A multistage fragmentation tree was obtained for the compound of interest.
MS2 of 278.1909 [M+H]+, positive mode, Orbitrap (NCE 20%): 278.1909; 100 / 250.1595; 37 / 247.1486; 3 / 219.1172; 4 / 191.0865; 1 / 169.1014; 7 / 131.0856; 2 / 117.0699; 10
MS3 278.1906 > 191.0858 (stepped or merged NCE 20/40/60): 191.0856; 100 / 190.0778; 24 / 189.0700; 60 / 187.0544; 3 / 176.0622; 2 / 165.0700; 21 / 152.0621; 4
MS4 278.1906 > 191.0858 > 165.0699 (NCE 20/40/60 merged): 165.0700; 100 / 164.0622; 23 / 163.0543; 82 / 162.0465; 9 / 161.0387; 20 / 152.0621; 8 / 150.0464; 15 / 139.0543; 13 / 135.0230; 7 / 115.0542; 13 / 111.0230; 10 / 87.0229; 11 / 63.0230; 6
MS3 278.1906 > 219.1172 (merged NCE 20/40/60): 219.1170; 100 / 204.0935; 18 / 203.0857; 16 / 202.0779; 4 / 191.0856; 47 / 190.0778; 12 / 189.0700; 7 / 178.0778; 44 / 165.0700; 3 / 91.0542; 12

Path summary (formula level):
C20H24N+ -(C5H13N)-> C15H11+ -(C2H2)-> C13H9+
C20H24N+ -(C3H9N)-> C17H15+
{"formula": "C20H23N", "class": "Benzenoids > Anthracenes", "smiles": "CNCCCC12CCC(c3ccccc31)c1ccccc12", "name": "maprotiline"}
